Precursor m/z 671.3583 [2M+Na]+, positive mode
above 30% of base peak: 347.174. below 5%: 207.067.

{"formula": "C20H24N2O2", "precursor_ion": "C40H48N4NaO4+", "instrument": "Bruker timsTOF Pro 2", "collision_energy": "40 eV", "ccs": "273.4"}
